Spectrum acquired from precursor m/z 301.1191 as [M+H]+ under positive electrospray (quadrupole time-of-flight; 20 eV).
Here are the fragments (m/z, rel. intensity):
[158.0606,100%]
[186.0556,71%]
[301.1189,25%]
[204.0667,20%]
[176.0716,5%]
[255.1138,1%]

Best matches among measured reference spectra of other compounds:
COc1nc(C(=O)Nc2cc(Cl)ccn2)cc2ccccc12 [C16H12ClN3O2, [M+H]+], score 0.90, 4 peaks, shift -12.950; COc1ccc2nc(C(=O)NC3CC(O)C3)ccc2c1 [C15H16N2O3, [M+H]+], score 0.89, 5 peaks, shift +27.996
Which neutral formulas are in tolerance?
C16H16N2O4 (+2.7 ppm), C8H21ClN6O2S (-5.7 ppm), C10H17N6O3P (+6.2 ppm), C11H25ClN2OS2 (+7.1 ppm), C9H21FN4O2S2 (+9.4 ppm); 41 CHNOPSFCl formulas within 10 ppm
Anyone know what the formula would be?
C16H16N2O4
Which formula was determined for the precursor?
C16H17N2O4+
Moieties:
carboxylic acid; amide; methoxy; benzene ring; pyridine
Connectivity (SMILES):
c12ccc(OC)cc1ccc(C(=O)N(CC(=O)O)C1CC1)n2
